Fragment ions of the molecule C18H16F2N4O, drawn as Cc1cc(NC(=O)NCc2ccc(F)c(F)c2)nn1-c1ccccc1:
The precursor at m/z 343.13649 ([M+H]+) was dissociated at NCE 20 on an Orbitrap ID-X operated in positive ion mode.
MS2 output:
127.03532 (0.38) [C7H5F2+] 144.06200 (0.03) [C7H8F2N+] 174.10271 (0.06) [C10H12N3+] 200.08185 (1.00) [C11H10N3O+] 212.08183 (0.05) [C12H10N3O+] 300.13086 (0.50) 326.11008 (0.18) [C18H14F2N3O+] 343.13605 (0.85) [C18H17F2N4O+]
